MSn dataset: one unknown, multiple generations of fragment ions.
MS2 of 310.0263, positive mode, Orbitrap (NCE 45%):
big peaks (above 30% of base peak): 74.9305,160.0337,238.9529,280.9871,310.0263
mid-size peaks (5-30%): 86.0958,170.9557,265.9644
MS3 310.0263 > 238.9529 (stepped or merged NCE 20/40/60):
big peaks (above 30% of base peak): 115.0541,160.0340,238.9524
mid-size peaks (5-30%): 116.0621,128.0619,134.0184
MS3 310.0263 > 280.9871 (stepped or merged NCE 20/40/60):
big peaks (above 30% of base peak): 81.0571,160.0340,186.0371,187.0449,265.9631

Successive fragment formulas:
C14H17BrNS+ -(C4H9N)-> C10H8BrS+
C14H17BrNS+ -(C2H5)-> C12H12BrNS+
{"adduct": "[M+H-H2O]+", "formula": "C14H18BrNOS", "smiles": "CCN(CC)CC(O)c1cc2cc(Br)ccc2s1"}
